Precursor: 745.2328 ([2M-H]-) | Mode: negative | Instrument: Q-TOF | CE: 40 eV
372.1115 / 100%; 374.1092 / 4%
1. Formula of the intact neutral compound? C19H20ClN3O3
2. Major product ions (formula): 372.1115 C19H19ClN3O3-
